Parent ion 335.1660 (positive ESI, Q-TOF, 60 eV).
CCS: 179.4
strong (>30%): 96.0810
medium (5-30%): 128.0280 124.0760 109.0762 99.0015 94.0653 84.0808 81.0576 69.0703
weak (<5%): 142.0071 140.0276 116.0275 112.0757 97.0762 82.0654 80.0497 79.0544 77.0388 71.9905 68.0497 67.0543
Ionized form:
[M+H]+
Formula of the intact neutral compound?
C15H22N6OS
Report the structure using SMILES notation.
Cc1cc(C)n(CC2CCCN2CC(=O)Nc2nnc(C)s2)n1
